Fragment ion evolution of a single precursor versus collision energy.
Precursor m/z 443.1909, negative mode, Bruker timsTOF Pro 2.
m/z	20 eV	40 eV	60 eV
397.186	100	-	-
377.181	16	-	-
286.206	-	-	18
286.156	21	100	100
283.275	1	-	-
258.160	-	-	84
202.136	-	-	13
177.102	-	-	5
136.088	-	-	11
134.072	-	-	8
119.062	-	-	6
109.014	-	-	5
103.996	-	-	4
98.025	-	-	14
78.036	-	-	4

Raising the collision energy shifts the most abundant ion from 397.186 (C19H24F3N4O2-) to 286.156 (C16H20N3O2-).
adduct	[M+HCOO]-
formula	C19H25F3N4O2
smiles	O=C(NC1CCCc2cn(C3CCCC3)nc21)C1CC(=O)N(CC(F)(F)F)C1
